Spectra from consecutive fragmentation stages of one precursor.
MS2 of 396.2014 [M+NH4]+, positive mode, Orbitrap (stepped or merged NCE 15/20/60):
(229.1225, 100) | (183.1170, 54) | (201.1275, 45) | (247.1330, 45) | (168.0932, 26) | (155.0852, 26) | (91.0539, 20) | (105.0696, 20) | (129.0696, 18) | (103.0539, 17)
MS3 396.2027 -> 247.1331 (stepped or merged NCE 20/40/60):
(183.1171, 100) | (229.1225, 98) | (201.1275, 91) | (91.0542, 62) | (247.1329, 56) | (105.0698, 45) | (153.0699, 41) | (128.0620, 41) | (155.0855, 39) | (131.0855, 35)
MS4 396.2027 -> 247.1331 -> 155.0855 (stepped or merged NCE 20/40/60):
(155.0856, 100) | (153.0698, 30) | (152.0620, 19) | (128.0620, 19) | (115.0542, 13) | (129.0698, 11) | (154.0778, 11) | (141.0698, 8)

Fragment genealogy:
C20H30NO7+ -(C5H11NO4)-> C15H19O3+ -(C3H8O3)-> C12H11+
{"formula": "C20H26O7", "class": "Lipids and lipid-like molecules > Prenol lipids > Terpene lactones", "np_class": "Terpenoids; Sesquiterpenoids; Germacrane sesquiterpenoids", "name": "cnicin", "smiles": "C=C(C(=O)OC1CC(C)=CCCC(CO)=CC2OC(=O)C(=C)C21)C(O)CO"}
